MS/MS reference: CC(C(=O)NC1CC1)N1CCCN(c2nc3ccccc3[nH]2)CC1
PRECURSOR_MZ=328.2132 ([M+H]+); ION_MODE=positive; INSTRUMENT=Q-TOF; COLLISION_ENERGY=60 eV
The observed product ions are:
146.0718 100 C8H8N3+
174.1035 56 C10H12N3+
172.0878 36 C10H10N3+
200.1195 22 C12H14N3+
119.0608 20 C7H7N2+
133.0655 19
160.0877 17 C9H10N3+
144.0563 16 C8H6N3+
118.0529 12 C7H6N2+
132.0691 10 C8H8N2+
84.0812 10 C5H10N+
145.0770 6 C9H9N2+
